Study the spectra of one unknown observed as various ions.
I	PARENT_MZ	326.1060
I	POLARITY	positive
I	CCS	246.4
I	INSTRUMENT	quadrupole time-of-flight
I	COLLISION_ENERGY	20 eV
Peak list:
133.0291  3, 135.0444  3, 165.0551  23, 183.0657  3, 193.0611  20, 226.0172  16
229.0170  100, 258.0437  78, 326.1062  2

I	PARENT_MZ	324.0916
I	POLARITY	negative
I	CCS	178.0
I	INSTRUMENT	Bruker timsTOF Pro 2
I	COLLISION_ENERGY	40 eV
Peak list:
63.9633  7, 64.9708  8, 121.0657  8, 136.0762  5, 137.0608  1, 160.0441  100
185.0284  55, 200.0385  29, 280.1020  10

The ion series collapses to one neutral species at 325.0987 from 326.1060 as [M+H]+, 325.0989 from 324.0916 as [M-H]-.
- Give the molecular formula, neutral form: C15H19NO5S
- Note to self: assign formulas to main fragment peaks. from the [M-H]- precursor, 280.1020 C14H18NO3S-, 200.0385 C8H10NO3S-, 185.0284 C8H9O3S-, 160.0441 C6H10NO2S-, 121.0657 C8H9O-
- SMILES: COCc1cc(C(=O)O)cc(S(=O)(=O)N2CC=C(C)CC2)c1
- What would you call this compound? 3-(methoxymethyl)-5-[(4-methyl-1,2,3,6-tetrahydropyridin-1-yl)sulfonyl]benzoic acid
